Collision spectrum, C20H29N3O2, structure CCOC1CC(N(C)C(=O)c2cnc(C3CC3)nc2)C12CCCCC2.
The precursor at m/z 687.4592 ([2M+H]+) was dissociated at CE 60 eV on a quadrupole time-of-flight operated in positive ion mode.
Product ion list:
mz	I	label
67.0554	4	C5H7+
85.0649	6	C5H9O+
93.0702	9	C7H9+
119.0627	4	C7H7N2+
121.1018	20	C9H13+
137.0713	5
147.0557	100	C8H7N2O+
149.0699	5	C8H9N2O+
178.0986	10	C9H12N3O+
196.1721	9	C12H22NO+
344.2328	71	C20H30N3O2+
CCS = 277.9
